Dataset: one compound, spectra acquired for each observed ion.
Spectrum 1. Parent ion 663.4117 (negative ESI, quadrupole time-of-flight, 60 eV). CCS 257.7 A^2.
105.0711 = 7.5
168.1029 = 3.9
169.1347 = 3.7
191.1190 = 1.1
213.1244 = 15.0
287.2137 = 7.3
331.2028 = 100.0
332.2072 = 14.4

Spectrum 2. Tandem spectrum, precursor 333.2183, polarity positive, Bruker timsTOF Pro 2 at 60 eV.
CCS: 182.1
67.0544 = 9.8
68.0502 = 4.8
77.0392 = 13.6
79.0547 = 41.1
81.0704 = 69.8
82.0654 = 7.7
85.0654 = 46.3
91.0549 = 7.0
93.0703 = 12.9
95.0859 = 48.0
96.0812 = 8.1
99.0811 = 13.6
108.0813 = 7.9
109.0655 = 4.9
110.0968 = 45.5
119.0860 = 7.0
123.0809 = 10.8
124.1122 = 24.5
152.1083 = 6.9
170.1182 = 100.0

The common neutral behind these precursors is 332.2095 from 663.4117 as [2M-H]-; 332.2110 from 333.2183 as [M+H]+.
{"formula": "C19H28N2O3", "fragments": "from the [2M-H]- precursor, 331.2028 C19H27N2O3-, 287.2137 C18H27N2O-, 213.1244 C10H17N2O3-, 168.1029 C9H14NO2-, 105.0711 C8H9-", "smiles": "Cc1ccccc1CCNC(=O)CN1CCCC(CC(=O)O)CC1"}
